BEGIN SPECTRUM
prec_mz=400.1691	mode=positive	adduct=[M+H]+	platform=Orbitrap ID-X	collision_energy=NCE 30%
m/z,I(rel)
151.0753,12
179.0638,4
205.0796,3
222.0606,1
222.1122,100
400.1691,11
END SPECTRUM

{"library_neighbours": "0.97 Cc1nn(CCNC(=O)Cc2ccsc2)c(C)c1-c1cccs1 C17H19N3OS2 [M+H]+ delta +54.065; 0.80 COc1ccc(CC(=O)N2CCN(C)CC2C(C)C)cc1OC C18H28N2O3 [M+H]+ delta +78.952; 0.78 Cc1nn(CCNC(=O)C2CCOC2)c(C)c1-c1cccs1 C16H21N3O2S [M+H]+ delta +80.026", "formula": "C21H25N3O3S", "fragments": "222.1122 C12H16NO3+, 179.0638 C9H11N2S+, 151.0753 C9H11O2+", "groups": "amide; methoxy; benzene ring; thiophene; pyrazole", "smiles": "COc1ccc(CC(=O)NCCn2nc(C)c(-c3ccsc3)c2C)cc1OC"}
